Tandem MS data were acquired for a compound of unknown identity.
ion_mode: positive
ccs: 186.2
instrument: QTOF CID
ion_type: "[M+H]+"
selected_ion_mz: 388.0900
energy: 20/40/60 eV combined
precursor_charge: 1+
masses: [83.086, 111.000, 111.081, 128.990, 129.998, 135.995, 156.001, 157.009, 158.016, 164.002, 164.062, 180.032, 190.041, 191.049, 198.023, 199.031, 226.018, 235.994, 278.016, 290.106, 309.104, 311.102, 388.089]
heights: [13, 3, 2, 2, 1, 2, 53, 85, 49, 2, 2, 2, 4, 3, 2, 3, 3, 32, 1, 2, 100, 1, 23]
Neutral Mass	387.0820
Precursor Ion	C16H20ClFN3O3S+
Fragments	235.994 C8H8ClFNO2S+; 158.016 C7H6ClFN+; 156.001 C7H4ClFN+; 111.000 C6H4Cl+; 83.086 C6H11+
Formula	C16H19ClFN3O3S
Rdbe	8
Groups	aniline nitrogen; sulfonamide; benzene ring; aryl fluoride; aryl chloride
Name	N-(4-chloro-2-fluorophenyl)-N-[(5-cyclohexyl-1,2,4-oxadiazol-3-yl)methyl]methanesulfonamide
Smiles	CS(=O)(=O)N(Cc1noc(C2CCCCC2)n1)c1ccc(Cl)cc1F
